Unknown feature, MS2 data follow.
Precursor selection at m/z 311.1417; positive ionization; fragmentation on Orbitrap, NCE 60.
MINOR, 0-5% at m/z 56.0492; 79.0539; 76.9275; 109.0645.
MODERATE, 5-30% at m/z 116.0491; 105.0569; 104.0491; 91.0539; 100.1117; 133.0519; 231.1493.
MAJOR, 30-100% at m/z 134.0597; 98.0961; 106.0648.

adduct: [M+H]+
neutral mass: 310.1351
precursor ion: C15H23N2O3S+
formula: C15H22N2O3S
rdbe: 6
groups: amide; aniline nitrogen; sulfonamide; benzene ring; piperidine
smiles: CC1CCN(C(=O)c2ccccc2N(C)S(C)(=O)=O)CC1
